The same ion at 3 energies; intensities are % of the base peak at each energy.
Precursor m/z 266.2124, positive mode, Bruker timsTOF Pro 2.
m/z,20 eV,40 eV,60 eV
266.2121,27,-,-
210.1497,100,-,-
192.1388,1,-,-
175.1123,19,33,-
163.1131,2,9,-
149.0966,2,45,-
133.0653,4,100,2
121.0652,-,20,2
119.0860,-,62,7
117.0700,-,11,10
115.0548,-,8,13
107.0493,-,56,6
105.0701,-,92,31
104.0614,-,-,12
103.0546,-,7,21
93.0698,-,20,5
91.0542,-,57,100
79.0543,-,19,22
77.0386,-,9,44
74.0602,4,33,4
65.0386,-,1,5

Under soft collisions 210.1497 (C12H20NO2+) leads; under hard collisions 91.0542 (C7H7+) leads.
{"adduct": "[M+H]+", "formula": "C16H27NO2", "smiles": "CC(C)c1ccc(OCC(O)CNC(C)(C)C)cc1", "name": "1-(tert-butylamino)-3-[4-(propan-2-yl)phenoxy]propan-2-ol"}
